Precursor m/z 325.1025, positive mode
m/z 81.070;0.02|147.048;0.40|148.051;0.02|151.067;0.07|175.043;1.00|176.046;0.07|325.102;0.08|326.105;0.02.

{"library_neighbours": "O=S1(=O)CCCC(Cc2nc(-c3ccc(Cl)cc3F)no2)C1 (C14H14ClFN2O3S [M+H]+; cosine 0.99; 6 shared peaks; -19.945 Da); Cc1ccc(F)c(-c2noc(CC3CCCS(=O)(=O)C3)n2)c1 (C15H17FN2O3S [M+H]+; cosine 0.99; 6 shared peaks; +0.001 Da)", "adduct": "[M+H]+", "neutral_mass": "324.0944", "formula": "C15H17FN2O3S", "fragments": "151.067 C8H8FN2+, 147.048 C6H11O2S+", "smiles": "C1C(Cc2nc(-c3cc(F)ccc3C)no2)CCCS1(=O)=O", "instrument": "Bruker timsTOF Pro 2", "collision_energy": "20 eV", "ccs": "169.8"}
